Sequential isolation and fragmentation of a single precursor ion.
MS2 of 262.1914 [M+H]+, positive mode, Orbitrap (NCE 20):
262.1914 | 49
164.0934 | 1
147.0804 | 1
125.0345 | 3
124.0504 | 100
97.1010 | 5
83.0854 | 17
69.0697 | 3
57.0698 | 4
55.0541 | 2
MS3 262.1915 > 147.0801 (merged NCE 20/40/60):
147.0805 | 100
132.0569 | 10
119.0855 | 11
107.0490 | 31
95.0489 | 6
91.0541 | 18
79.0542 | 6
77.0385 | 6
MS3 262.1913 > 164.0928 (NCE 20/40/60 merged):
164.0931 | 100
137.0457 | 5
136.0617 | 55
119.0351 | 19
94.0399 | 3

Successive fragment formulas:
C15H24N3O+ -(C5H13N3)-> C10H11O+
formula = C15H23N3O
smiles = CC(CCC1CCCCC1)NC(=O)c1cccnn1
